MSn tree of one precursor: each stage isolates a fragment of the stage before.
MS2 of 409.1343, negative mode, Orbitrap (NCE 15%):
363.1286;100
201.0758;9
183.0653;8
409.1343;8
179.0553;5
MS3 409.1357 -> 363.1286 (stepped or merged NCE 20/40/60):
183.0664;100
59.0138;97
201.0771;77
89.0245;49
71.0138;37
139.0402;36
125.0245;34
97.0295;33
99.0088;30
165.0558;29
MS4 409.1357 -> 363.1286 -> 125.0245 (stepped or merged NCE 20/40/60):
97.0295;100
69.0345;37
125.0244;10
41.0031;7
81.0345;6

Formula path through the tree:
C16H25O12- -(CH2O2)-> C15H23O10- -(C9H18O7)-> C6H5O3-
adduct	[M+HCOO]-
formula	C15H24O10
smiles	CC1(O)CC(O)C2(O)C=COC(OC3OC(CO)C(O)C(O)C3O)C12
name	Harpagide
reported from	Scrophularia ningpoensis, Harpagophytum procumbens and others
